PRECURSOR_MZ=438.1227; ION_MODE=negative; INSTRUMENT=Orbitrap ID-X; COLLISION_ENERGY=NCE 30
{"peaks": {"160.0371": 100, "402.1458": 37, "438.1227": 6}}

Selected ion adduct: [M+Cl]-
Give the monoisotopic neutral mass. 403.1541
Formula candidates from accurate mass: C11H21F4N9OS (+1.8 ppm), C18H24F3N3O2S (-2.1 ppm), C18H30ClN3OS2 (+3.5 ppm), C26H20F3N (-3.7 ppm), C15H25F4N3O3S (-4.9 ppm); 64 CHNOPSFCl formulas within 5 ppm
Candidate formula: C18H24F3N3O2S
NEUTRAL_LOSSES: ClH (hydrogen chloride) to 402.1458
Which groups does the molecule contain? tertiary amine, urea, thioether, benzene ring, trifluoromethyl
Report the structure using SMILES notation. O=C(NCC1(N2CCSCC2)CCOCC1)Nc1cccc(C(F)(F)F)c1
